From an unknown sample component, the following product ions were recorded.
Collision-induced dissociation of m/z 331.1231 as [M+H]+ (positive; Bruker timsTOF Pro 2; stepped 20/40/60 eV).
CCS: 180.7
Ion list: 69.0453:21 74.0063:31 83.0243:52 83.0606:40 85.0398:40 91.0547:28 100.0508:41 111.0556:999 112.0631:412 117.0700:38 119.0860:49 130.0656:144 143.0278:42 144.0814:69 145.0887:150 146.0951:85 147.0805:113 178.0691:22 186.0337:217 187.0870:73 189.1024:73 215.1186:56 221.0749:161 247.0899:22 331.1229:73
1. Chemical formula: C16H18N4O2S
2. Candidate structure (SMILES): Cc1cc(C)c(-c2nnc(SC(C)c3nnc(C)o3)o2)c(C)c1
3. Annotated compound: 2-{[1-(5-methyl-1,3,4-oxadiazol-2-yl)ethyl]sulfanyl}-5-(2,4,6-trimethylphenyl)-1,3,4-oxadiazole
